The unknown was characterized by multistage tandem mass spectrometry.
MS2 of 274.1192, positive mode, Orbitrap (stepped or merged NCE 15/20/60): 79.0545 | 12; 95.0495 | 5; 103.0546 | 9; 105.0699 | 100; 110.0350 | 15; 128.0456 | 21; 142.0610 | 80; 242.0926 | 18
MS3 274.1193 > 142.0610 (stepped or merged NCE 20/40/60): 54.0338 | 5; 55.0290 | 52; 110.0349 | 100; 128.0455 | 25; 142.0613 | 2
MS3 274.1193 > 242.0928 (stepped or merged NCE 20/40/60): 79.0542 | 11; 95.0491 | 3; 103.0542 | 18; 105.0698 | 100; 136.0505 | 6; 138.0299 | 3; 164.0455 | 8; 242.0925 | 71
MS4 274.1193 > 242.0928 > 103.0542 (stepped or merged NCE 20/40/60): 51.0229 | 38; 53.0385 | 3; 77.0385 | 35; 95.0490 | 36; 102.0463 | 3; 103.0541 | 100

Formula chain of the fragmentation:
C14H16N3O3+ -(C9H8O)-> C5H8N3O2+
C14H16N3O3+ -(CH4O)-> C13H12N3O2+ -(C5H5N3O2)-> C8H7+
{"adduct": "[M+H]+", "formula": "C14H15N3O3", "smiles": "COC(=O)c1[nH]ncc1NC(=O)C(C)c1ccccc1"}
